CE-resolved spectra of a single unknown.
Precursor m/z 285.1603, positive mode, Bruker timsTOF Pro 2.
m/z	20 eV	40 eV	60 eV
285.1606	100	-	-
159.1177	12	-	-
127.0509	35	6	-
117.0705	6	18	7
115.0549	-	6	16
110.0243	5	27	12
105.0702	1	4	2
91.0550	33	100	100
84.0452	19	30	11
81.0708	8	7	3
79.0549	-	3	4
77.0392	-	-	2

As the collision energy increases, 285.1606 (C17H21N2O2+) gives way to 91.0550 (C7H7+) as the dominant ion.
1. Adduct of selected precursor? [M+H]+
2. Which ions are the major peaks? 159.1177 C12H15+, 127.0509 C5H7N2O2+, 117.0705 C9H9+, 115.0549 C9H7+, 110.0243 C5H4NO2+, 91.0550 C7H7+, 84.0452 C4H6NO+
3. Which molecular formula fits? C17H20N2O2
4. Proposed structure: Cc1cnc(C(=O)NCC2CCCC2c2ccccc2)o1
